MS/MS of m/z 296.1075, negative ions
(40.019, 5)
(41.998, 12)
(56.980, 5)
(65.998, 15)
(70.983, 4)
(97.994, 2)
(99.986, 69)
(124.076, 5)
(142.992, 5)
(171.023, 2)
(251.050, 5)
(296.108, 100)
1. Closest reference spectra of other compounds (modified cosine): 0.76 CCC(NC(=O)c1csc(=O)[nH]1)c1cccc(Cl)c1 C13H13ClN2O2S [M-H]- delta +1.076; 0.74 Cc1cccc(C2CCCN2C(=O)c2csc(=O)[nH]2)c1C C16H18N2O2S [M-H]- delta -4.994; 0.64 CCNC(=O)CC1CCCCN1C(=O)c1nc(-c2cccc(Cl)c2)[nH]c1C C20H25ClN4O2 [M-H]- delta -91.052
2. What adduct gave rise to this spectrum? [M-H]-
3. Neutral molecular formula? C13H19N3O3S
4. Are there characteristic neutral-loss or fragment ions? 41.998 = cyanate
5. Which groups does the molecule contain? amide, piperidine, thiazole
6. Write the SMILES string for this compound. CCNC(=O)CC1CCCCN1C(=O)c1csc(=O)[nH]1
7. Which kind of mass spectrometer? Orbitrap ID-X
8. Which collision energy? stepped or merged NCE 20/45/60
